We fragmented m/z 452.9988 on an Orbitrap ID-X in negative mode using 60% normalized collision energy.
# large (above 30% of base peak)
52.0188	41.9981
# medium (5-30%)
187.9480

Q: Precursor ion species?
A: [M-H]-
Q: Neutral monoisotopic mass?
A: 454.0060
Q: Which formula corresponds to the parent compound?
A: C18H15ClN2O6S2
Q: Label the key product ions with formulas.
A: 187.9480 C5H2NO3S2-, 52.0188 C3H2N-
Q: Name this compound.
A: Sitaxsentan
Q: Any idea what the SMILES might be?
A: O=C(Cc1cc2c(cc1C)OCO2)c1sccc1S(=O)(=O)Nc1onc(C)c1Cl
